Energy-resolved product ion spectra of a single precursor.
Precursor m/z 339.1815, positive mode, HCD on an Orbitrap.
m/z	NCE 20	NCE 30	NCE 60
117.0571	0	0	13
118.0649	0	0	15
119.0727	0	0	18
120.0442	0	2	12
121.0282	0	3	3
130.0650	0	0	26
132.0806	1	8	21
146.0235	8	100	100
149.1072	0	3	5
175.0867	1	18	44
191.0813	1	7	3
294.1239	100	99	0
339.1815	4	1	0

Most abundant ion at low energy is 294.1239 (C17H16N3O2+); at high energy it is 146.0235 (C8H4NO2+).
Adduct: [M+H]+. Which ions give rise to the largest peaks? 294.1239 C17H16N3O2+; 175.0867 C10H11N2O+; 146.0235 C8H4NO2+; 132.0806 C9H10N+; 130.0650 C9H8N+; 120.0442 C7H6NO+; 119.0727 C8H9N+; 118.0649 C8H8N+. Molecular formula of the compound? C19H22N4O2. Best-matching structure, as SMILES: CCNC(=O)c1ccc(NC(=O)N2CCCC2c2cccnc2)cc1.
